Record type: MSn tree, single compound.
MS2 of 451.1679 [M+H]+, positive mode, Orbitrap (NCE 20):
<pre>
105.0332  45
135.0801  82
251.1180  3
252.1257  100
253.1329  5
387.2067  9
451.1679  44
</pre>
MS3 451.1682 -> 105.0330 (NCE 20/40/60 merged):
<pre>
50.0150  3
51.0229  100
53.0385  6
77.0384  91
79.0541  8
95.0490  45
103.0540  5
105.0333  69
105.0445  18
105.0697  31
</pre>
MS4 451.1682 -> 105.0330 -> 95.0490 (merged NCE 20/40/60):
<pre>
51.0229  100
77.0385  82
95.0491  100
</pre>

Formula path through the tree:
C25H27N2O4S+ -(C18H22N2O3S)-> C7H5O+
1. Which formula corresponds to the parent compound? C25H26N2O4S
2. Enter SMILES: COc1ccc(CCS(=O)(=O)Nc2ccc3c(c2)N(C(=O)c2ccccc2)CCC3)cc1
